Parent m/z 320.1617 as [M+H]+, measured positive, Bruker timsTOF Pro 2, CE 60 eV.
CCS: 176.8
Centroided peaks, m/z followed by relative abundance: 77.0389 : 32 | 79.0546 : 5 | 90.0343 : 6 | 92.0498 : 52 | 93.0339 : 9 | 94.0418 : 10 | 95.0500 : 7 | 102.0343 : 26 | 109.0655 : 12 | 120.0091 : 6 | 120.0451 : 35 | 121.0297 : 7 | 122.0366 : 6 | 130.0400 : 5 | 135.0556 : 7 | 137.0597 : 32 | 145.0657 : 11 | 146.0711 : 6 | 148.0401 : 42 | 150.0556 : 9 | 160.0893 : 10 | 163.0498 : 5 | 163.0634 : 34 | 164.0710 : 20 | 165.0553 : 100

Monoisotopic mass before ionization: 319.1532
Which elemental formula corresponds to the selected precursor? C16H22N3O4+
Assign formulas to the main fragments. 137.0597 C8H9O2+; 109.0655 C7H9O+; 77.0389 C6H5+
Formula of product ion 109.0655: C7H9O+
The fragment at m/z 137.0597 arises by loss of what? C8H13N3O2
Are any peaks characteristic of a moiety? 77.0389 = phenyl
Which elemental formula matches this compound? C16H21N3O4
Rings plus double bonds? 8
What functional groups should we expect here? amide, methoxy, benzene ring
SMILES: CCC(CC)C(=O)Nc1nonc1-c1ccc(OC)c(OC)c1
